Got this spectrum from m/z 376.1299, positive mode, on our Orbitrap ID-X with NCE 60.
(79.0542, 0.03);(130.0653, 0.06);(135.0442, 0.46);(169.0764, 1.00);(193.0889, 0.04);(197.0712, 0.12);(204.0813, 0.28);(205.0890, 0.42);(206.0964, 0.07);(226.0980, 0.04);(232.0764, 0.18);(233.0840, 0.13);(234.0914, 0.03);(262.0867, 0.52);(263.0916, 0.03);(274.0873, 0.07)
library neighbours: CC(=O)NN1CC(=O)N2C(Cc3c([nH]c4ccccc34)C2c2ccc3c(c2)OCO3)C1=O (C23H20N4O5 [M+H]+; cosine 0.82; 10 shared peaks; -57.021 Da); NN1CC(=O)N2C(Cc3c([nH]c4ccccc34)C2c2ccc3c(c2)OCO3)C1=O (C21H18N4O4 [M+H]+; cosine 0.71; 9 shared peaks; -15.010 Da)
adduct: [M+H]+
neutral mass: 375.1219
candidate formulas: C14H17N9O2S (+0.1 ppm), C16H20F3N3O2S (-0.6 ppm), C21H17N3O4 (+1.9 ppm); 53 CHNOPSFCl formulas within 5 ppm
formula: C21H17N3O4
fragments: 262.0867 C17H12NO2+; 169.0764 C11H9N2+; 135.0442 C8H7O2+
diagnostic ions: 130.0653 = indolylmethyl (quinolinium)
class: Pyridoindoles
name: Nortadalafil
smiles: O=C1NCC(=O)N2C1Cc1c([nH]c3ccccc13)C2c1ccc2c(c1)OCO2
